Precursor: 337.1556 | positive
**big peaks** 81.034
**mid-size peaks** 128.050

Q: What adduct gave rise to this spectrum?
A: [M+H]+
Q: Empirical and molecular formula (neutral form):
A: C20H20N2O3
Q: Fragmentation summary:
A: 128.050 C9H6N+; 81.034 C5H5O+
Q: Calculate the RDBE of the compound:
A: 12
Q: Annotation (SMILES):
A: O=C(c1nccc2ccccc12)N(Cc1ccco1)CC1CCCO1
Q: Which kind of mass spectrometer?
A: Bruker timsTOF Pro 2
Q: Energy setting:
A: 60 eV
Q: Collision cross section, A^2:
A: 176.0
